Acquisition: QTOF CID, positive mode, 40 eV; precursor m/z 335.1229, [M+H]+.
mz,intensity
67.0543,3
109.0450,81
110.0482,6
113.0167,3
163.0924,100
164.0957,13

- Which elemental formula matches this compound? C17H19FN2O2S
- Proposed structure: COCc1csc(NC(=O)C2(c3ccc(F)cc3)CCCC2)n1
- Record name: 1-(4-fluorophenyl)-N-[4-(methoxymethyl)-1,3-thiazol-2-yl]cyclopentane-1-carboxamide
